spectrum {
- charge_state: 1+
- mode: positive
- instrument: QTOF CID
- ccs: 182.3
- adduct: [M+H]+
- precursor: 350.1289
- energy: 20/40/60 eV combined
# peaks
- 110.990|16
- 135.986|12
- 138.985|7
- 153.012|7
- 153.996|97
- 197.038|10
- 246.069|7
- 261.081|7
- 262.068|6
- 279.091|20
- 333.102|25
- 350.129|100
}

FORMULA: C15H19N5O3S
SMILES: CC(C)c1n[nH]c(C2CN(C(=O)c3cc(C(N)=O)cs3)CCO2)n1
